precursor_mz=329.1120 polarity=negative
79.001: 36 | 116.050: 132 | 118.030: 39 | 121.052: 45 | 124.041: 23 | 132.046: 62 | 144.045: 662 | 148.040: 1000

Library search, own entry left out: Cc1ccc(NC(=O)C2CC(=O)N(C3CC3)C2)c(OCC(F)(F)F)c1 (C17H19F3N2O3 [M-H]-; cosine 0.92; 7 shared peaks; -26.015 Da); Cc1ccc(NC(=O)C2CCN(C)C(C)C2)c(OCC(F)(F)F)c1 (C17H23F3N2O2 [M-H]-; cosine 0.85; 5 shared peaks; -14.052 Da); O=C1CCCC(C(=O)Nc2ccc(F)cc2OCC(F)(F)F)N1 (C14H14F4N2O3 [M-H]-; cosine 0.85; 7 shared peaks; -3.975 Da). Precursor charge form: [M-H]-. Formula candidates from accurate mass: C15H17F3N2O3 (+0.5 ppm), C11H27N2O3PS2 (-2.4 ppm), C8H23ClN8S2 (+5.2 ppm), C12H18N4O7 (+5.2 ppm); 66 CHNOPSFCl formulas within 10 ppm. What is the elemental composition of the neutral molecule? C15H17F3N2O3. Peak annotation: 148.040 C8H6NO2-; 144.045 C9H6NO-; 116.050 C8H6N-. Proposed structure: C(Oc1cc(C)ccc1NC(=O)C1CC(=O)N(C)C1)C(F)(F)F. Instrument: Bruker timsTOF Pro 2. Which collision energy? 60 eV. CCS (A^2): 175.6.
